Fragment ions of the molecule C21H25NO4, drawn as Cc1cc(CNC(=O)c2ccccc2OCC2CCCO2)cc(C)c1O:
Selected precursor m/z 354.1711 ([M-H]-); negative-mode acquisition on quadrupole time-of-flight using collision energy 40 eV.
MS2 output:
strong (>30%): 136.040 [C7H6NO2-] 220.098 [C12H14NO3-]
medium (5-30%): 93.034 [C6H5O-] 172.076 [C11H10NO-] 175.062 193.085 [C11H13O3-]
Collision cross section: 196.0
